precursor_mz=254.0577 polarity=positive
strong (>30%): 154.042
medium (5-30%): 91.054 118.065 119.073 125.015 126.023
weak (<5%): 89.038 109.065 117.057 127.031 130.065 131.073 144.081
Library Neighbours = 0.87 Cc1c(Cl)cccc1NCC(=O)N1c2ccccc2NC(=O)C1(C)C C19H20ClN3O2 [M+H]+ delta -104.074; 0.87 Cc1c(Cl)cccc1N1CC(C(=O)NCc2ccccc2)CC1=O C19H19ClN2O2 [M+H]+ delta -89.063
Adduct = [M+H]+
Formula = C12H12ClNO3
Smiles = Cc1ccc(Cl)cc1N1CC(C(=O)O)CC1=O
Instrument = Orbitrap ID-X
Collision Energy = NCE 60
